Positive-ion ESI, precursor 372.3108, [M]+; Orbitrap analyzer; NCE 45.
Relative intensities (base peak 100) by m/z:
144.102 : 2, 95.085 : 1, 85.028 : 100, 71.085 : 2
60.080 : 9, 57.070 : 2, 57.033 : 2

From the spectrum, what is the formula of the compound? C21H42NO4+. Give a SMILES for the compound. CCCCCCCCCCCCCC(=O)OC(CC(=O)O)C[N+](C)(C)C. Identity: Tetradecanoylcarnitine. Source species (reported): Homo sapiens.
